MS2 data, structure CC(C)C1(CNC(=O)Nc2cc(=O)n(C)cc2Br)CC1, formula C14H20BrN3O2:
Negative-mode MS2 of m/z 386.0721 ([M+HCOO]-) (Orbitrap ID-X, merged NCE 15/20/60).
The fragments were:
strong (>30%): 340.066 [C14H19BrN3O2-] 200.966 [C6H6BrN2O-] 121.041 [C6H5N2O-] 106.017
medium (5-30%): 78.918 [Br-]
weak (<5%): 44.998
